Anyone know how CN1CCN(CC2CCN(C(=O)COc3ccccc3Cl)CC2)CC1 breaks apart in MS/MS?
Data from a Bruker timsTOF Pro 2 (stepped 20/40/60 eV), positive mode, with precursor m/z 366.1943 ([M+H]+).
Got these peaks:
70.065; 92 / 98.097; 387 / 113.016; 95 / 113.108; 148 / 141.011; 172 / 238.100; 212 / 266.094; 169 / 366.195; 999
Ion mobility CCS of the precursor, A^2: 178.5
